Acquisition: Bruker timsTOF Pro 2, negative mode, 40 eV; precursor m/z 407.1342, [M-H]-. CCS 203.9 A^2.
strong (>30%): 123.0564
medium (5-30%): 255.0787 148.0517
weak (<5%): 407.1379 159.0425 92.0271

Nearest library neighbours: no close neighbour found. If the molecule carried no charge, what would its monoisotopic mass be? 408.1409. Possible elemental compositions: C19H19F3N4O3 (+1.4 ppm), C12H27F2N4O5PS (+1.7 ppm), C11H29ClN6O4S2 (+8.5 ppm); 172 CHNOPSFCl formulas within 10 ppm. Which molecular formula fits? C19H19F3N4O3. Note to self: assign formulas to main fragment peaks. 159.0425 C8H6F3-, 148.0517 C7H6N3O-, 123.0564 C6H7N2O-. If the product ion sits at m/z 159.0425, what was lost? C11H12N4O3. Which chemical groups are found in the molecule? amide; lactam; benzene ring; trifluoromethyl. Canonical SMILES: O=C(NC1CC(=O)N(Cc2ccccc2C(F)(F)F)C1)c1ccc(=O)n(CC)n1.
